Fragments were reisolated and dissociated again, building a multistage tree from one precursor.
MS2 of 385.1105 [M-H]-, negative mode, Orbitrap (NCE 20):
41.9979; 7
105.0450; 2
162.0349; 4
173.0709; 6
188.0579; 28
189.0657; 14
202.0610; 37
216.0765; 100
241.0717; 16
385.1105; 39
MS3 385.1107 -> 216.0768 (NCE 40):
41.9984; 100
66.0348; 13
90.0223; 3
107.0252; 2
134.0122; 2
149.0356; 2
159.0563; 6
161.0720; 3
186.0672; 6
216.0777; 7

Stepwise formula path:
C19H15F2N4O3- -(C8H5F2NO)-> C11H10N3O2-
FORMULA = C19H16F2N4O3
SMILES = C(NC(=O)Cn1cc(-c2nc(C3CC3)no2)ccc1=O)c1ccc(F)cc1F
